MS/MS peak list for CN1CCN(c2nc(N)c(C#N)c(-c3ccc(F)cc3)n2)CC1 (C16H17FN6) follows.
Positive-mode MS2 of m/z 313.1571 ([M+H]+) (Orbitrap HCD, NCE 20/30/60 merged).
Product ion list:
256.0987 100 [C13H11FN5+]; 313.1565 45 [C16H18FN6+]; 188.0620 9 [C10H7FN3+]; 58.0650 6 [C3H8N+]; 229.0886 4 [C12H10FN4+]; 213.0574 4 [C11H6FN4+]; 69.0446 4 [C3H5N2+]; 122.0400 4; 189.0460 4; 84.0804 3 [C5H10N+]; 44.0495 3 [C2H6N+]; 67.0290 3; 92.0242 3; 171.0355 3 [C10H4FN2+]
